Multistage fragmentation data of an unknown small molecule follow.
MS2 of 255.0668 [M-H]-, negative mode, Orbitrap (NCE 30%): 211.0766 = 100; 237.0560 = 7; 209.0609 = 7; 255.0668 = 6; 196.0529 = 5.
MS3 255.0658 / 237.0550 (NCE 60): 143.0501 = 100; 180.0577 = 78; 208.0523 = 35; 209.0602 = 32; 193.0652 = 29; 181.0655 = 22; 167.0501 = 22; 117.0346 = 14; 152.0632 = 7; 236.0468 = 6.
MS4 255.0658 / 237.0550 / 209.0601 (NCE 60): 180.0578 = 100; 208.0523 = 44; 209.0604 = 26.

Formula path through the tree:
C15H11O4-, minus H2O gives C15H9O3-, minus CO gives C14H9O2-
formula: C15H12O4
np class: Shikimates and Phenylpropanoids / Coumarins / Isocoumarins
name: Hydrangenol
smiles: O=C1OC(c2ccc(O)cc2)Cc2cccc(O)c21
reported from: Hydrangea macrophylla, Hydrangea serrata, Hydrangea febrifuga, among others
